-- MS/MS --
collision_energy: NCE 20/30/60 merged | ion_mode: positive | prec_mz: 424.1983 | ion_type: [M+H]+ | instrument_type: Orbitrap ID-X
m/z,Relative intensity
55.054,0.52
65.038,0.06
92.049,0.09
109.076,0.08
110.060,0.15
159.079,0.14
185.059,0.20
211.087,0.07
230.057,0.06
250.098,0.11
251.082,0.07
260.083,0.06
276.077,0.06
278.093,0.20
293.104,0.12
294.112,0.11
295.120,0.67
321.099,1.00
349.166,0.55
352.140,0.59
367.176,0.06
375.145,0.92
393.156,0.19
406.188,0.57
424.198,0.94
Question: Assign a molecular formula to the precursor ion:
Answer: C22H26N5O4+
Question: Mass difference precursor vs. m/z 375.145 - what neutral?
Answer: CH7NO
Question: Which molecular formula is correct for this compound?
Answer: C22H25N5O4
Question: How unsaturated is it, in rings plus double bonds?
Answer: 13
Question: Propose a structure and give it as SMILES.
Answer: c1nc(OCC(C)(C)O)ccc1-c1cnc(NC(=O)NC)cc1Oc1cncc(C)c1
